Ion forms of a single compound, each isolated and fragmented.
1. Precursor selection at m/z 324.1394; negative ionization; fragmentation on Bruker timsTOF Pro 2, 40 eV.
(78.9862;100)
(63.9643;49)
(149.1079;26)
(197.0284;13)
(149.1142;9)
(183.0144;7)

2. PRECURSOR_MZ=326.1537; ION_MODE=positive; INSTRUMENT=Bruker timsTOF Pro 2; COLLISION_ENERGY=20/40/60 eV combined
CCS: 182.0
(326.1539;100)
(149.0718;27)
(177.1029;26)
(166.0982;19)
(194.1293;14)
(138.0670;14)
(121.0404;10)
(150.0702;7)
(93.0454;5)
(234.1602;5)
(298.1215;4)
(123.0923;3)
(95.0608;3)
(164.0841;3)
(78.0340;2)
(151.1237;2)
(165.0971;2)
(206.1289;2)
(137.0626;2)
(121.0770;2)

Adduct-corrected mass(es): 325.1467 from 324.1394 as [M-H]-; 325.1464 from 326.1537 as [M+H]+.
Formula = C15H23N3O3S
Fragments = from the [M+H]+ precursor, 194.1293 C10H16N3O+, 177.1029 C10H13N2O+, 166.0982 C8H12N3O+, 149.0718 C8H9N2O+, 121.0404 C6H5N2O+
Smiles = CCN(CC)c1ccc(C(=O)NC2(C)CCS(=O)(=O)C2)cn1
